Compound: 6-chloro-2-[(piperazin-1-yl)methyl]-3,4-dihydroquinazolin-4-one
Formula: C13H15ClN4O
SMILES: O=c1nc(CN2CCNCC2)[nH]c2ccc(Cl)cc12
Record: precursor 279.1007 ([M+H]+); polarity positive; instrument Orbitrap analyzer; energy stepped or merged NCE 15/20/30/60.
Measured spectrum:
mz_values: [279.1008, 99.0914, 70.0652, 56.0495, 44.0496, 84.0683, 42.0339]
intensity_values: [999, 878, 420, 343, 83, 69, 27]
assignment: ["C13H16ClN4O+", "C5H11N2+", "C4H8N+", "C3H6N+", "C2H6N+", "C4H8N2+", "C2H4N+"]
